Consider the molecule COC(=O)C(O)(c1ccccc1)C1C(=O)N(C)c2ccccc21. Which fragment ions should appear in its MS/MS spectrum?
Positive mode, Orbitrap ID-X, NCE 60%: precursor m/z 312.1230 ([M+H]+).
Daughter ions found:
mass/charge	Intensity	Ion
234.0912	100.0	C16H12NO+
207.1039	78.5	C15H13N+
206.0966	14.8	C15H12N+
148.0752	88.4	C9H10NO+
133.0517	14.2	C8H7NO+
121.0641	16.7	C8H9O+
105.0330	95.9	C7H5O+
95.0487	13.2
